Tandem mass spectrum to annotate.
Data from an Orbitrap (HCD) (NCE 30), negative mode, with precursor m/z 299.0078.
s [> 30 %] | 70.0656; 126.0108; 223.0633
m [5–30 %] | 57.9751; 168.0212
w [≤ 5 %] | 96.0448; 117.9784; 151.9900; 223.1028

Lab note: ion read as [M-H]-, so M = 299.0078 + 1.0073 = 300.0151 Da.
Q: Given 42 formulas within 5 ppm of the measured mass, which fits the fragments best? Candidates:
C11H13N2O2PS2 -1.8 ppm, 99%
C12H13ClN2OS2 -2.4 ppm, 99%
C7H10F2N4O3S2 -3.9 ppm, 99%
Explained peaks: C12H13ClN2OS2 ties C11H13N2O2PS2. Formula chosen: C12H13ClN2OS2 (-2.4 ppm, RDBE 7).
Fragment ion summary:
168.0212 C8H7ClNO-, loss of C4H5NS2
151.9900 C7H3ClNO-, loss of C5H9NS2
126.0108 C6H5ClN-, loss of C6H7NOS2
57.9751 CNS-, loss of C11H12ClNOS
Portions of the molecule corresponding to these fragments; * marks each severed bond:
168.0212 *CC(=O)Nc1ccc(Cl)cc1
151.9900 *C(=O)Nc1ccc(Cl)cc1
126.0108 *Nc1ccc(Cl)cc1
Result: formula C12H13ClN2OS2, SMILES O=C(CCSC1=NCCS1)Nc1ccc(Cl)cc1
